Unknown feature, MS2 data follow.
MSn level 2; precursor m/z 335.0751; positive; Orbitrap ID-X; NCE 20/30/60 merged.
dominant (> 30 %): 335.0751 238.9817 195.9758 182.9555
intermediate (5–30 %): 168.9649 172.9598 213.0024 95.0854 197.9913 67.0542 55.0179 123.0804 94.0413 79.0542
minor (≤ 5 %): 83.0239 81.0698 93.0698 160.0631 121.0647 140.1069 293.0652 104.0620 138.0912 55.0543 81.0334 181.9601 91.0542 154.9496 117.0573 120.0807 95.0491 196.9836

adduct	[M+H]+
neutral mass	334.0681
precursor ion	C16H20BrN2O+
fragments	238.9817 C9H8BrN2O+, 213.0024 C8H10BrN2+, 197.9913 C8H9BrN+, 195.9758 C8H7BrN+, 95.0854 C7H11+
formula	C16H19BrN2O
rdbe	8
smiles	CC(=NNC(=O)C1C2CCCCC21)c1ccc(Br)cc1
